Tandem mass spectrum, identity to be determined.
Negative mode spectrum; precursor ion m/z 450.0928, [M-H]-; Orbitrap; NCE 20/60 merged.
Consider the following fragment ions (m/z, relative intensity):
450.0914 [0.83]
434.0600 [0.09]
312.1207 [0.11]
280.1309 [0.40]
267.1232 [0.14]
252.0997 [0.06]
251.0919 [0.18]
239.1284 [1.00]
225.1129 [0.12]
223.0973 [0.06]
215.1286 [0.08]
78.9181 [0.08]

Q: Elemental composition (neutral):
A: C22H22BrN5O
Q: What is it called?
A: 5-{[(4-BROMOPHENYL)AMINO]METHYL}-2-(4-TERT-BUTYLPHENYL)-4H,7H-[1,2,4]TRIAZOLO[1,5-A]PYRIMIDIN-7-ONE
Q: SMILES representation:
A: CC(C)(C)c1ccc(-c2nc3nc(CNc4ccc(Br)cc4)cc(=O)n3[nH]2)cc1
